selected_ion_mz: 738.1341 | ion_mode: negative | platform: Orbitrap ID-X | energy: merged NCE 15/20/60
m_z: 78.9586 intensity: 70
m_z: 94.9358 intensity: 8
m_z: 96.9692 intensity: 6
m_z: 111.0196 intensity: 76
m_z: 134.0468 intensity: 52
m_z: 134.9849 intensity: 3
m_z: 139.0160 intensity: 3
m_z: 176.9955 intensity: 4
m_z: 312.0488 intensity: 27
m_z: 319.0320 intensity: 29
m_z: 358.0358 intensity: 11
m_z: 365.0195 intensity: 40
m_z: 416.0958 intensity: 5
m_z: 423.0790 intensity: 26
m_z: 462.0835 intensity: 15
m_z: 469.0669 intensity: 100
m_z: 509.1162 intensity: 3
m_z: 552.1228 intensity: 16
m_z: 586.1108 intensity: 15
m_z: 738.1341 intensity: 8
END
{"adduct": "[M+Cl]-", "formula": "C25H34N7O13PS", "diagnostic_ions": "134.0468 = deprotonated adenine, 96.9692 = dihydrogen phosphate, 78.9586 = metaphosphate", "smiles": "COC1C(OP(=O)(OCC2OC(n3cnc4c(N)ncnc43)CC2O)SCOC(=O)OC(C)C)C(CO)OC1n1ccc(=O)[nH]c1=O", "name": "Inarigivir soproxil"}
